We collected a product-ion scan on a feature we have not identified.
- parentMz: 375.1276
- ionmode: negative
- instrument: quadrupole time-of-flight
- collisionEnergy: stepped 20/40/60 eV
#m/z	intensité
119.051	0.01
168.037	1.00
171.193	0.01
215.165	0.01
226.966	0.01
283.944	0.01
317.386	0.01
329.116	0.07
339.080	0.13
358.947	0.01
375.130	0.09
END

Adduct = [M-H]-
Neutral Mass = 376.1347
Precursor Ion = C18H17F2N4O3-
Fragments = 168.037 C7H4F2N3-
Formula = C18H18F2N4O3
Rdbe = 11
Groups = amide, methoxy, benzene ring, pyridine
Smiles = COc1ccc(CCNC(=O)c2ccc3nnc(C(F)F)n3c2)cc1OC
